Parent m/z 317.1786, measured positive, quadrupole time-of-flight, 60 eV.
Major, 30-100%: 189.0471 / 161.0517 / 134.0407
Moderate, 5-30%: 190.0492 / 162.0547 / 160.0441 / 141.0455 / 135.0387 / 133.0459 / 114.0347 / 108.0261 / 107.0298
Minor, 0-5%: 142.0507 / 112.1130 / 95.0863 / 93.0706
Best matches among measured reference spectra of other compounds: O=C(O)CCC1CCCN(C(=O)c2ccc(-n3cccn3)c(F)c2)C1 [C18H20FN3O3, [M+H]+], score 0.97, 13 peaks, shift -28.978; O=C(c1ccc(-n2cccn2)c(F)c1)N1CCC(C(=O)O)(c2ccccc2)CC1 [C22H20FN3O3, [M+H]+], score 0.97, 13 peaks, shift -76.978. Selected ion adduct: [M+H]+. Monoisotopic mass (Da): 316.1699. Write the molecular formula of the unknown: C17H21FN4O. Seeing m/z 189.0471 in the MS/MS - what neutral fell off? C7H16N2. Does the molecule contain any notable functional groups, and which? amide, primary amine, benzene ring, piperidine, pyrazole, aryl fluoride. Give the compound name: 1-{1-[3-fluoro-4-(1H-pyrazol-1-yl)benzoyl]-3-methylpiperidin-2-yl}methanamine. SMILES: CC1CCCN(C(=O)c2ccc(-n3cccn3)c(F)c2)C1CN.
